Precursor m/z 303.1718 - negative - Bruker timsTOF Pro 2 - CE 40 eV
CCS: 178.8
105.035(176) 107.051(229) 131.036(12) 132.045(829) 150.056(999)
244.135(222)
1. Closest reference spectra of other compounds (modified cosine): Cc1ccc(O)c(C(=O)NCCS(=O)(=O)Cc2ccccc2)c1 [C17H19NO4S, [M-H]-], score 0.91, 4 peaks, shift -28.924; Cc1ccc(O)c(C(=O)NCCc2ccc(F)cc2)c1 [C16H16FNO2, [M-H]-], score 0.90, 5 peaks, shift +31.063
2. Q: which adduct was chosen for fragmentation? [M-H]-
3. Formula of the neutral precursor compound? C17H24N2O3
4. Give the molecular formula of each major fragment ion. 150.056 C8H8NO2-, 132.045 C8H6NO-, 107.051 C7H7O-
5. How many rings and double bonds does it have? 7
6. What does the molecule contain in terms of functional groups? amide, phenol, benzene ring
7. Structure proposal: Cc1ccc(O)c(C(=O)NC(CC(N)=O)C2CCCCC2)c1
